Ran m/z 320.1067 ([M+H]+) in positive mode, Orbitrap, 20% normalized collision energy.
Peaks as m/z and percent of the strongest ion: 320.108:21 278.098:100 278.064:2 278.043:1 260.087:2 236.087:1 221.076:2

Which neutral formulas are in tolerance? C13H11F2N7O (+0.3 ppm), C15H17N3O3S (+1.1 ppm), C18H13F4N (+3.2 ppm), C14H22ClNO3S (-4.6 ppm); 31 CHNOPSFCl formulas within 5 ppm
Deduce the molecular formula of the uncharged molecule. C15H17N3O3S
Which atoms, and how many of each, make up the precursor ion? C15H18N3O3S+
Please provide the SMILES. CC(=O)N(C(C)=O)n1c(C)nc2sc3c(c2c1=O)CCCC3
